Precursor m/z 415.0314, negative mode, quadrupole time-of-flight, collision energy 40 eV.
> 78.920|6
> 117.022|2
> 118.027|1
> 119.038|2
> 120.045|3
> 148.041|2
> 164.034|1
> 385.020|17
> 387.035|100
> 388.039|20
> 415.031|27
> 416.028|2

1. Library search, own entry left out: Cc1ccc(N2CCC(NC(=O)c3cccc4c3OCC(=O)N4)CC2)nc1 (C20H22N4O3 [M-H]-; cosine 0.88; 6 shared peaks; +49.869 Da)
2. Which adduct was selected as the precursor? [M-H]-
3. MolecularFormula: C19H17BrN2O4
4. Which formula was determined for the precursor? C19H16BrN2O4-
5. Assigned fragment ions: 387.035 C18H16BrN2O3-, 385.020 C18H14BrN2O3-, 78.920 Br-
6. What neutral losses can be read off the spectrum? CO (carbon monoxide) to 387.035, CH2O (formaldehyde) to 385.020
7. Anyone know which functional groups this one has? amide, lactam, benzene ring, morpholine, aryl bromide
8. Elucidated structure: O=C1COc2ccc(C(=O)N3CCOC(c4ccc(Br)cc4)C3)cc2N1
9. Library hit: 6-[2-(4-bromophenyl)morpholine-4-carbonyl]-3,4-dihydro-2H-1,4-benzoxazin-3-one
